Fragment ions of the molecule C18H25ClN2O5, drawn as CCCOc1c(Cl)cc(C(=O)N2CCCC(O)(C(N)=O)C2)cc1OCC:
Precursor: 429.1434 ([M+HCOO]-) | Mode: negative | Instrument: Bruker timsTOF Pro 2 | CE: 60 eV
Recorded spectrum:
strong (>30%): 170.014 198.009 248.012
medium (5-30%): 184.028 202.052 217.075 230.046 230.069 243.091 267.030 292.077 295.062
CCS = 199.3
